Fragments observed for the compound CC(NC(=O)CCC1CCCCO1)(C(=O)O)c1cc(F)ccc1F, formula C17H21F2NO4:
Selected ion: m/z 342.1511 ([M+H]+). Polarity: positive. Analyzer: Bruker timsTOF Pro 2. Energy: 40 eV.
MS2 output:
67.0552,9 C5H7+; 79.0549,18; 81.0708,100 C6H9+; 85.0292,52 C4H5O2+; 95.0859,98 C7H11+; 97.0652,66 C6H9O+; 99.0809,11 C6H11O+; 123.0809,75 C8H11O+; 139.0360,24 C8H5F2+; 141.0916,59 C8H13O2+; 156.0625,19 C8H8F2N+; 185.0415,12 C9H7F2O2+
